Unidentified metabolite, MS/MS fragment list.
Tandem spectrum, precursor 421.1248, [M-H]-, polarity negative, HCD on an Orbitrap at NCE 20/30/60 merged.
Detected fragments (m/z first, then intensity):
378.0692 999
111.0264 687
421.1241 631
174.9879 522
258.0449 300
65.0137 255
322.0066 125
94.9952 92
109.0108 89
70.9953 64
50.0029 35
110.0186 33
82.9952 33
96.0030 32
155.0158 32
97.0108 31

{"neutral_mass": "422.1334", "precursor_ion": "C20H25N2O4S2-", "fragments": "174.9879 C6H7O2S2-; 111.0264 C6H7S-; 94.9952 C5H3S-", "formula": "C20H26N2O4S2", "rdbe": "9", "groups": "lactam; aniline nitrogen; sulfonamide; benzene ring; thiophene", "smiles": "CCCN1C(=O)C(C)(C)COc2ccc(NS(=O)(=O)c3ccc(CC)s3)cc21"}
